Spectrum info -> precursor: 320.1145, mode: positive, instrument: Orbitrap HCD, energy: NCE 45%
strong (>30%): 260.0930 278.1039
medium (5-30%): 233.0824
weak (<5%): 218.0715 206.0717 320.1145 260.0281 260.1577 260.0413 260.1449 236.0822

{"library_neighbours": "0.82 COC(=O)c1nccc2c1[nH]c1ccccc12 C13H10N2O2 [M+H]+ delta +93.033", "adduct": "[M+H]+", "formula": "C17H13N5O2", "fragments": "278.1039 C15H12N5O+; 260.0930 C15H10N5+", "rdbe": "14", "smiles": "c12ccccc1c1cc(C(=O)OC)nc(-c3ccnc(N)n3)c1[nH]2"}
